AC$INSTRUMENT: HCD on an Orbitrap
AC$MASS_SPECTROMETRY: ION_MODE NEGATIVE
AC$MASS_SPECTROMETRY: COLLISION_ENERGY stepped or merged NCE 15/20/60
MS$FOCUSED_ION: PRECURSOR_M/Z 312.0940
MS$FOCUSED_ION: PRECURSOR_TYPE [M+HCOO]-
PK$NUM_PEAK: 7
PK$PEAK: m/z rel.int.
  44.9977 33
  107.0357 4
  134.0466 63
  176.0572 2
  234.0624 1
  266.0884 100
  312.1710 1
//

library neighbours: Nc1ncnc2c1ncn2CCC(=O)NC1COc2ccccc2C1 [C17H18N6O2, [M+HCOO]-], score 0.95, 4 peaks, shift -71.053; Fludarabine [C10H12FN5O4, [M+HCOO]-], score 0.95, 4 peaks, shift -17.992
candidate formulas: C12H20Cl2FN (+0.4 ppm), C5H13F4N5O3 (+1.3 ppm), C10H13N5O4 (-3.6 ppm); 9 CHNOPSFCl formulas within 5 ppm
formula: C10H13N5O4
precursor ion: C11H14N5O6-
smiles: Nc1ncnc2c1ncn2C1OC(CO)C(O)C1O
reported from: Crocus sativus, Ophiocordyceps sinensis and others
